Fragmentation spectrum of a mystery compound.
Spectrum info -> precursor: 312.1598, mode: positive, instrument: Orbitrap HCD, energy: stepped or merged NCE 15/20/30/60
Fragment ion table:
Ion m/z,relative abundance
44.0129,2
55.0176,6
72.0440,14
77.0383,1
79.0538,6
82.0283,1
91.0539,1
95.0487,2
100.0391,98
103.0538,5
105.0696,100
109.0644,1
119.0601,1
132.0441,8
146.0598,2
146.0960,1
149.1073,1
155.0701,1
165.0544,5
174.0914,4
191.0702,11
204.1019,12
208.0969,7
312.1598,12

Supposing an [M+H]+ ion, M works out to 312.1598 - 1.0073 = 311.1525 Da.
Candidates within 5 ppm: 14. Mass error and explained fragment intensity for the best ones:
C12H21N7OS -1.0 ppm, 66%
C19H21NO3 +1.2 ppm, 100%
C16H22FNO4 -2.5 ppm, 100%
C14H22ClN5O +4.0 ppm, 66%
C13H22N5O2P +4.5 ppm, 92%
Result: C19H21NO3 (+1.2 ppm, RDBE 10). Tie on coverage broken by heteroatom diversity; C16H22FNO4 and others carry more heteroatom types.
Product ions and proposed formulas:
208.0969 C11H14NO3+, loss of C8H8
204.1019 C12H14NO2+, loss of C7H8O
191.0702 C11H11O3+, loss of C8H11N
132.0441 C8H6NO+, loss of C11H16O2
105.0696 C8H9+, loss of C11H13NO3
100.0391 C4H6NO2+, loss of C15H16O
79.0538 C6H7+, loss of C13H15NO3
72.0440 C3H6NO+, loss of C16H16O2
55.0176 C3H3O+, loss of C16H19NO2
With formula C19H21NO3, the structure that explains the spectrum is c1cc(OC(=O)CCC(=O)NC(C)c2ccccc2)ccc1C.
Note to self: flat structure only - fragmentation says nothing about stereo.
